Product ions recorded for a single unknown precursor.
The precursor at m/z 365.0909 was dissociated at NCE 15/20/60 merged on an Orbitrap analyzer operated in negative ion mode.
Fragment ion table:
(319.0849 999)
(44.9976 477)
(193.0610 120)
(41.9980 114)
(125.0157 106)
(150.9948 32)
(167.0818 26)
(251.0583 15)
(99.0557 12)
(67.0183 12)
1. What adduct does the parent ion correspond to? [M+HCOO]-
2. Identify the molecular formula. C16H17ClN2O3
3. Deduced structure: O=C(Cc1ccc(Cl)cc1)NCCCNC(=O)c1ccco1
